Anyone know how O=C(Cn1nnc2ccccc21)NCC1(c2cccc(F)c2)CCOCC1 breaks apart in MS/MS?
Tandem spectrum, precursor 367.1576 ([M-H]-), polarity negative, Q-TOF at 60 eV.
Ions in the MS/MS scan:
- > 30 %: 77.0401 [C6H5-] 118.0411 [C6H4N3-]
- 5–30 %: 177.0702 179.0847 147.0624 [C10H8F-] 177.0748
- ≤ 5 %: 90.0333 121.0468 [C8H6F-]
